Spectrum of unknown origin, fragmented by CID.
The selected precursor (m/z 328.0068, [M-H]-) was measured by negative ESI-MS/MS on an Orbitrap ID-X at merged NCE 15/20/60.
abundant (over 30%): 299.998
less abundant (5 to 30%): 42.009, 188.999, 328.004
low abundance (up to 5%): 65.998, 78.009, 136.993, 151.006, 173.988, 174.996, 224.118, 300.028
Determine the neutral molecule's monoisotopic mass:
329.0138
Best-matching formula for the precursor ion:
C14H7ClN5OS-
Composition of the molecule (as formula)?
C14H8ClN5OS
Determine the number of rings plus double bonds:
13
Translate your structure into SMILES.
Clc1ccc(-n2nnnc2-c2cnoc2-c2cccs2)cc1
What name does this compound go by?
1-(4-chlorophenyl)-5-[5-(2-thienyl)-4-isoxazolyl]-1H-tetraazole
